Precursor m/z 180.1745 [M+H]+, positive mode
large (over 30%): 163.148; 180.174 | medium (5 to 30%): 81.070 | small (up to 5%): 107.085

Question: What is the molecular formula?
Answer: C12H21N
Question: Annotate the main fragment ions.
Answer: 163.148 C12H19+, 81.070 C6H9+
Question: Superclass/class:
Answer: Organic nitrogen compounds > Organonitrogen compounds > Amines
Question: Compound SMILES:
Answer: CC(N)C12CC3CC(CC(C3)C1)C2
Question: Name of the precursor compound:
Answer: rimantadine
Question: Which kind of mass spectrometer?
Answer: Orbitrap ID-X
Question: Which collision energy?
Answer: NCE 20
